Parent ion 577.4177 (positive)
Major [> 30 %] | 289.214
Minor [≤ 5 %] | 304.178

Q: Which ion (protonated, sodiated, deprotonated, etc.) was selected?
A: [2M+H]+
Q: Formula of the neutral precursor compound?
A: C15H24N6
Q: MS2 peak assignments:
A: 289.214 C15H25N6+
Q: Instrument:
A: Bruker timsTOF Pro 2
Q: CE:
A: 20 eV
Q: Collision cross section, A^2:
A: 237.1
